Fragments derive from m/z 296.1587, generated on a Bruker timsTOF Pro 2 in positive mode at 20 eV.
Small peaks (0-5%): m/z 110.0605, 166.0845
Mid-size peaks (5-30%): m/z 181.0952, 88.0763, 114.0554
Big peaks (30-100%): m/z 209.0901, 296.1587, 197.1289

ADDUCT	[M+H]+
CANDIDATE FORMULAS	C14H24ClF2NO (-0.1 ppm), C12H20F3N3O2 (+2.2 ppm), C12H26ClN3OS (+9.9 ppm); 17 CHNOPSFCl formulas within 10 ppm
FORMULA	C12H20F3N3O2
PRECURSOR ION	C12H21F3N3O2+
FRAGMENTS	209.0901 C8H12F3N2O+; 197.1289 C10H17N2O2+; 181.0952 C7H12F3N2+; 114.0554 C5H8NO2+; 110.0605 C6H8NO+; 88.0763 C4H10NO+
RDBE	3
GROUPS	secondary amine, urea, piperidine, morpholine, trifluoromethyl
SMILES	O=C(N1CCOCC1)N1CCCC(NCC(F)(F)F)C1
